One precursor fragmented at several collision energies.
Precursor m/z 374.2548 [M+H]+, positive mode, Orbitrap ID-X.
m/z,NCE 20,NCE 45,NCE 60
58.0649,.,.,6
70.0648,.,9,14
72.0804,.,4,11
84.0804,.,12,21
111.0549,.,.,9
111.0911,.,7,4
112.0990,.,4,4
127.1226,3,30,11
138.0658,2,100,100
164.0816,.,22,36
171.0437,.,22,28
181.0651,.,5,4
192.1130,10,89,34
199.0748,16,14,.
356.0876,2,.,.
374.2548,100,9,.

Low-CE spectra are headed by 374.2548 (C20H32N5O2+); high-CE spectra are headed by 138.0658 (C6H8N3O+).
{"formula": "C20H31N5O2", "smiles": "CCN1CCN(CC#CCOC2CCN(c3nccn(C)c3=O)CC2)CC1"}
